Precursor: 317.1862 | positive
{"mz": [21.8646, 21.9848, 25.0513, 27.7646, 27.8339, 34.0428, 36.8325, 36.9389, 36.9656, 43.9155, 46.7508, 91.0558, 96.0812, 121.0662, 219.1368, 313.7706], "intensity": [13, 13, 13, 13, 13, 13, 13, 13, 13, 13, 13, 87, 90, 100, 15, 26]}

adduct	[M+H]+
candidate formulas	C18H24N2O3 (+0.7 ppm), C14H28F3O2P (+3.2 ppm), C11H21FN8O2 (+5.6 ppm), C15H28N2O3S (-9.9 ppm); 25 CHNOPSFCl formulas within 10 ppm
formula	C18H24N2O3
fragments	121.0662 C8H9O+, 96.0812 C6H10N+, 91.0558 C7H7+
rdbe	8
smiles	Cc1onc(C)c1C(C)(C)NC(=O)COc1ccc(C)c(C)c1
name	N-[2-(3,5-dimethyl-1,2-oxazol-4-yl)propan-2-yl]-2-(3,4-dimethylphenoxy)acetamide
instrument	Bruker timsTOF Pro 2
collision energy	40 eV
ccs	265.8
